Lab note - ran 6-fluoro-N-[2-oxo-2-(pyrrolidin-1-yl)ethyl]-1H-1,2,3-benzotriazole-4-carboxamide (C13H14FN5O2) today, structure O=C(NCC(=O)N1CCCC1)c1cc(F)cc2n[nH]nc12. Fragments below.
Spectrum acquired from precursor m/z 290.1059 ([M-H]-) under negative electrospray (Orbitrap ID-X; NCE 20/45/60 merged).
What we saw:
290.1057 / 1.00 (C13H13FN5O2-)
88.0189 / 0.26
136.0312 / 0.22 (C6H3FN3-)
191.0368 / 0.16
163.0309 / 0.11
219.0318 / 0.10 (C9H4FN4O2-)
120.0251 / 0.07
108.0252 / 0.06
